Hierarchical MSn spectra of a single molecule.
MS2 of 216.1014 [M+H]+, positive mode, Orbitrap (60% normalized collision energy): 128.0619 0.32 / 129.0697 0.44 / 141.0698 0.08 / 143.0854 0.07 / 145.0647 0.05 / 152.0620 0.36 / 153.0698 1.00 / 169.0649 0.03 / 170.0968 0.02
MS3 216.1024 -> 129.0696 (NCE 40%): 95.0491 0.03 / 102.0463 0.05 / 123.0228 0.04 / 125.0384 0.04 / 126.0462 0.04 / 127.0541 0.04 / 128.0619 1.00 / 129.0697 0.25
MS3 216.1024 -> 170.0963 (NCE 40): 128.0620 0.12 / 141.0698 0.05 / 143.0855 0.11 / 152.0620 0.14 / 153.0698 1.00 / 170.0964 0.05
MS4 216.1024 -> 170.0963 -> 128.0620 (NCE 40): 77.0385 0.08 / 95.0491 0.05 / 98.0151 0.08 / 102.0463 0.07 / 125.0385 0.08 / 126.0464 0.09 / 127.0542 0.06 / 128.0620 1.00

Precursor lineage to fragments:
C13H14NO2+ -(C3H5NO2)-> C10H9+
C13H14NO2+ -(CH2O2)-> C12H12N+ -(C2H4N)-> C10H8+
- Best-fit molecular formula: C13H13NO2
- Please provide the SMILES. NC(Cc1ccc2ccccc2c1)C(=O)O
- Exam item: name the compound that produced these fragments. 3-(2-Naphthyl)-L-alanine
